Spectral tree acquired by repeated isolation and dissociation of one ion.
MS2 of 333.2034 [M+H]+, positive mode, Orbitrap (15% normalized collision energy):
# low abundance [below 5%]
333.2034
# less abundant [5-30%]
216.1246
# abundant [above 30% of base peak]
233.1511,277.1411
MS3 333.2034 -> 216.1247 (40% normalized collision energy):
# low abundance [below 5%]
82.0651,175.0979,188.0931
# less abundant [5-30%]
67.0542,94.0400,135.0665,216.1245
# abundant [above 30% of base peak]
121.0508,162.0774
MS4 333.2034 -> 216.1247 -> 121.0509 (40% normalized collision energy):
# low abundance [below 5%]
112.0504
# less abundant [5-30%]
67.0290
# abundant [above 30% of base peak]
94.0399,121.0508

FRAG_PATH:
C16H25N6O2+ -(C5H11NO2)-> C11H14N5+ -(C6H9N)-> C5H5N4+
1. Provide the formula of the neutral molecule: C16H24N6O2
2. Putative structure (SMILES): Cc1nnc2c(N3CCC(NC(=O)OC(C)(C)C)CC3)nccn12
3. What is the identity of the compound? tert-butyl n-(1-{3-methyl-[1,2,4]triazolo[4,3-a]pyrazin-8-yl}piperidin-4-yl)carbamate
